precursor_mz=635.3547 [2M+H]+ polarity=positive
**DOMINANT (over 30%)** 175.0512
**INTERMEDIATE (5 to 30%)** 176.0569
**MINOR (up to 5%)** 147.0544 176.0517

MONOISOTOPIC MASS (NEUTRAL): 317.1739. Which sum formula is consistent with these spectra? C17H23N3O3. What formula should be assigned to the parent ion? C34H47N6O6+. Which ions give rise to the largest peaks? 175.0512 C9H7N2O2+. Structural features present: amide, benzene ring, piperidine, imidazole. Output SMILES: CCOCC1CCCN(C(=O)c2ccc3c(c2)[nH]c(=O)n3C)C1. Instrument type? Bruker timsTOF Pro 2. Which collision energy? 60 eV. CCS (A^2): 242.9.
